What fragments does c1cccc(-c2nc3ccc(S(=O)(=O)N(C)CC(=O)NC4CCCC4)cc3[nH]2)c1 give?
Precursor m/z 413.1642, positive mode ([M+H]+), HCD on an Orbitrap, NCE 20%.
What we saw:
M/Z: 44.049; 257.038; 275.048; 300.080; 345.101; 413.164
Int.: 65; 83; 1000; 106; 39; 351
assignment: C2H6N+; C13H9N2O2S+; -; C15H14N3O2S+; C16H17N4O3S+; C21H25N4O3S+
